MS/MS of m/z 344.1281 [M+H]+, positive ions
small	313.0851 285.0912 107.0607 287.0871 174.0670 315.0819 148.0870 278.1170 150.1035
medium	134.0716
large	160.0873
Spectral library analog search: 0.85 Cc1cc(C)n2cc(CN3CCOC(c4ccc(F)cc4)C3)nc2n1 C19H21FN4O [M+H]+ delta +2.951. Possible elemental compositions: C17H18ClN5O (+2.4 ppm), C13H24Cl2FN3O2 (-6.2 ppm), C12H20F3N3O3S (+9.0 ppm); 67 CHNOPSFCl formulas within 10 ppm. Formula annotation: C17H18ClN5O. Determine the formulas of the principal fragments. 313.0851 C16H14ClN4O+; 285.0912 C15H14ClN4+; 160.0873 C9H10N3+; 134.0716 C7H8N3+. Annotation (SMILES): CNC(=O)c1cc(Cl)ccc1NCc1cn2c(C)cc(C)nc2n1. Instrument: Bruker timsTOF Pro 2. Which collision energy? 40 eV. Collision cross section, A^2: 180.6.
